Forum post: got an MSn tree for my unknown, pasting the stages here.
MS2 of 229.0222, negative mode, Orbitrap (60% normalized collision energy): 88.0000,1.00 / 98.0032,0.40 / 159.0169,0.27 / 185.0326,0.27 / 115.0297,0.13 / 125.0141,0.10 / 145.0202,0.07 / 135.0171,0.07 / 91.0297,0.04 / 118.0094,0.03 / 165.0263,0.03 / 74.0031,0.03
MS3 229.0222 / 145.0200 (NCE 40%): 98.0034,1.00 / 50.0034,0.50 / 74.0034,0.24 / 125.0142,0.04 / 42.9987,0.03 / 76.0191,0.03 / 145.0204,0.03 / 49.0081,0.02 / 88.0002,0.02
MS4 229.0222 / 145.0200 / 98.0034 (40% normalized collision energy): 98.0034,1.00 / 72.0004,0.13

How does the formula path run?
C9H4F3N2O2-, minus CH2F2O2 gives C8H2FN2-, minus CH2FN gives C7N-
{"adduct": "[M-H]-", "formula": "C9H5F3N2O2", "smiles": "O=C(O)c1ccn2cc(C(F)(F)F)nc2c1"}
